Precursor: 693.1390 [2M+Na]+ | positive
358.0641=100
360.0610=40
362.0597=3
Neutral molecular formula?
C17H18ClNO2S
Instrument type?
Bruker timsTOF Pro 2
Energy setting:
20 eV
CCS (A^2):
255.0
